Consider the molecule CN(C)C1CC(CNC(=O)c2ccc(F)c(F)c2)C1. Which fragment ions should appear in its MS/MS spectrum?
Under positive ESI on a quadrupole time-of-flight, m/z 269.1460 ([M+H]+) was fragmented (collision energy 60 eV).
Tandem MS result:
**Intense, above 30% of base peak** 113.0201
**Moderate, 5-30%** 141.0151; 141.0268
**Faint, below 5%** 63.0229; 142.0226
CCS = 160.0
